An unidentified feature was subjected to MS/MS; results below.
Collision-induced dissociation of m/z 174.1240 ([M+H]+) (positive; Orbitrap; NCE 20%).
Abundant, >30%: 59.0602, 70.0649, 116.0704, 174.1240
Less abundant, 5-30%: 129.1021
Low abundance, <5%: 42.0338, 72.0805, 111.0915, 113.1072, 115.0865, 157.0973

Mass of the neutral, [M+H]+ basis: 174.1240 - 1.0073 = 173.1167 Da
Only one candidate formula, C7H15N3O2, falls inside +/-5 ppm (+1.7 ppm; RDBE 2).
Interpreting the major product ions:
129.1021 C6H13N2O+, loss of CH3NO
116.0704 C5H10NO2+, loss of C2H6N2
72.0805 C4H10N+, loss of C3H6N2O2
70.0649 C4H8N+, loss of C3H8N2O2
59.0602 C2H7N2+, loss of C5H9NO2
Fragment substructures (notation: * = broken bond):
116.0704 *CCCC(N)C(=O)O
72.0805 *CCCC(*)N
59.0602 *N=C(C)N
Ontology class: Carboxylic acids and derivatives / Amino acids, peptides, and analogues
Answer: N5-(1-Iminoethyl)ornithine; C7H15N3O2; NC(CCCN=C(C)N)C(=O)O
